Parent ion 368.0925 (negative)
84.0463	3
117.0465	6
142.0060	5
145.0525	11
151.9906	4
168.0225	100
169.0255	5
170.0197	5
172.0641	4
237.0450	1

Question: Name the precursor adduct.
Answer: [M-H]-
Question: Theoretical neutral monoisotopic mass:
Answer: 369.0993
Question: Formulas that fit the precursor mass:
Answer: C18H16ClN5O2 (+1.4 ppm), C21H20FNS2 (-6.3 ppm), C13H13F6N5O (-7.2 ppm), C15H20ClN5O2S (-7.7 ppm); 120 CHNOPSFCl formulas within 10 ppm
Question: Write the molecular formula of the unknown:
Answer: C18H16ClN5O2
Question: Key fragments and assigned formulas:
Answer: 168.0225 C8H7ClNO-, 151.9906 C7H3ClNO-, 145.0525 C7H5N4-, 142.0060 C6H5ClNO-, 84.0463 C4H6NO-
Question: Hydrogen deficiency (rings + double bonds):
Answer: 13
Question: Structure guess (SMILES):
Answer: c1(-c2ccccc2)nnn(C(C)C(=O)N2CCOc3ccc(Cl)cc32)n1
Question: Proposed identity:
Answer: 1-(6-chloro-3,4-dihydro-2H-1,4-benzoxazin-4-yl)-2-(5-phenyl-2H-1,2,3,4-tetrazol-2-yl)propan-1-one
Question: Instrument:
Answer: Bruker timsTOF Pro 2
Question: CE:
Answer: 20/40/60 eV combined
Question: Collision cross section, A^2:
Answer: 183.6
